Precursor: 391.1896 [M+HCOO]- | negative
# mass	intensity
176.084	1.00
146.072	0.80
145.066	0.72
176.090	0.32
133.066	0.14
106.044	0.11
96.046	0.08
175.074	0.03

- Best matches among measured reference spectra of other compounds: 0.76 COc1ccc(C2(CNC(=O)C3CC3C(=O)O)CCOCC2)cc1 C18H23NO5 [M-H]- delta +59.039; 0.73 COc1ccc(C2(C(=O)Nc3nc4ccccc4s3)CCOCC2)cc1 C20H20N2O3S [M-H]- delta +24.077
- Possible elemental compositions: C19H26N2O4 (+6.2 ppm), C11H25F3N6O3 (-7.6 ppm), C13H27N6O3P (+9.2 ppm); 39 CHNOPSFCl formulas within 10 ppm
- Determine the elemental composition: C19H26N2O4
- Assigned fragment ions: 176.084 C11H12O2-; 146.072 C10H10O-; 145.066 C10H9O-
- What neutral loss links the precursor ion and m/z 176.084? C9H15N2O4
- Structure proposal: C1(C(=O)NCC2(c3ccc(OC)cc3)CCOCC2)CCC(=O)NC1
- Instrument: Bruker timsTOF Pro 2
- Energy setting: 60 eV
- Collision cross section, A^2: 191.1
